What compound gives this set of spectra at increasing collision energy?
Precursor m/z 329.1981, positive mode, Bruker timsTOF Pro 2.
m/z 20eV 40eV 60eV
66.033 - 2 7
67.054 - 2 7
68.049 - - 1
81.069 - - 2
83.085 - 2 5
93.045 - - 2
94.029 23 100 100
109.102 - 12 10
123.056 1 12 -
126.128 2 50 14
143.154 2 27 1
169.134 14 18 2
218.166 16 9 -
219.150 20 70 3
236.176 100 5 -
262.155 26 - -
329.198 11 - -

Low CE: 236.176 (C13H22N3O+) most intense. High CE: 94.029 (C5H4NO+) most intense.
What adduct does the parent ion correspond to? [M+H]+
What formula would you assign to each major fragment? 262.155 C14H20N3O2+, 236.176 C13H22N3O+, 219.150 C13H19N2O+, 218.166 C13H20N3+, 169.134 C9H17N2O+, 143.154 C8H19N2+, 126.128 C8H16N+, 123.056 C6H7N2O+
Which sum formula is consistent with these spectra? C18H24N4O2
2D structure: O=C(NCC(NC(=O)c1ccc[nH]1)C1CCCCC1)c1ccc[nH]1
